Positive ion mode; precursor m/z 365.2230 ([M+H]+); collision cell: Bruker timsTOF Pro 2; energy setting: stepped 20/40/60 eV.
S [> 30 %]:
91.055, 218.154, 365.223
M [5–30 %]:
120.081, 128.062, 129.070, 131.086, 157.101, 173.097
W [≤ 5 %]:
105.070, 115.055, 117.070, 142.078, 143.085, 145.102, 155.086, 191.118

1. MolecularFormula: C23H28N2O2
2. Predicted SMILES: CC(NCC1(c2ccccc2)CCOCC1)C(=O)N1CCc2ccccc21
